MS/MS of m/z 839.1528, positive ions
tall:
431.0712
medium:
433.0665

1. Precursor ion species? [2M+Na]+
2. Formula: C18H20N2O5S2
3. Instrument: Bruker timsTOF Pro 2
4. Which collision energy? stepped 20/40/60 eV
5. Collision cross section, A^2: 267.2
